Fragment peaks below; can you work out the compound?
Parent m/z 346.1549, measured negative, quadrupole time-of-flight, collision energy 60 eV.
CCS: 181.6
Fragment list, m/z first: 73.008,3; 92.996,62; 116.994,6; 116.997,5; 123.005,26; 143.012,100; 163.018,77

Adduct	[M-H]-
Neutral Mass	347.1621
Precursor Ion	C16H20F4N3O-
Fragments	163.018 C7H3F4-; 143.012 C7H2F3-; 123.005 C7HF2-
Formula	C16H21F4N3O
Groups	amide; tertiary amine; benzene ring; piperazine; trifluoromethyl; aryl fluoride
Smiles	CC(CNC(=O)c1ccc(F)c(C(F)(F)F)c1)N1CCN(C)CC1
